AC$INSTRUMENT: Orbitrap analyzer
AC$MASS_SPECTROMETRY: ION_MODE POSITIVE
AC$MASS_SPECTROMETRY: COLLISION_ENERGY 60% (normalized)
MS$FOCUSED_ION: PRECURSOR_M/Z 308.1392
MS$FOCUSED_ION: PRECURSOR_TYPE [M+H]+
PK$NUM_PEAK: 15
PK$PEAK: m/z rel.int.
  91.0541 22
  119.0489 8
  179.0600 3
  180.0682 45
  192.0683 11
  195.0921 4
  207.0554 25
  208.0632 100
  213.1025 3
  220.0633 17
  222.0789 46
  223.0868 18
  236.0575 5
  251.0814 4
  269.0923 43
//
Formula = C18H17N3O2
Groups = amide; methoxy; benzene ring; pyridine; imidazole
Smiles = COc1ccc(-c2c(C(=O)NC3CC3)nc3ccccn23)cc1
